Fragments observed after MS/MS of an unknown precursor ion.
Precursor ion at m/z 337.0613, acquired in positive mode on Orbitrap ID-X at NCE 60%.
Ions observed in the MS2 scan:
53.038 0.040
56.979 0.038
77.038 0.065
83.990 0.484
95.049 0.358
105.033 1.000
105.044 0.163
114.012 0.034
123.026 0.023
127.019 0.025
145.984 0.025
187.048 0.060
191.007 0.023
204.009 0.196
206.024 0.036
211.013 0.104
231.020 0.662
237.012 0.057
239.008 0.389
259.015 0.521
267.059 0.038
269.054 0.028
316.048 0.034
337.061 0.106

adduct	[M+H]+
neutral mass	336.0544
fragments	259.015 C10H6F3N2OS+, 231.020 C9H6F3N2S+, 105.033 C7H5O+
diagnostic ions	105.033 = benzoyl, 77.038 = phenyl
formula	C16H11F3N2OS
groups	ketone, aniline nitrogen, benzene ring, pyridine, thiophene, trifluoromethyl
smiles	Cc1cc(C(F)(F)F)nc2sc(C(=O)c3ccccc3)c(N)c12
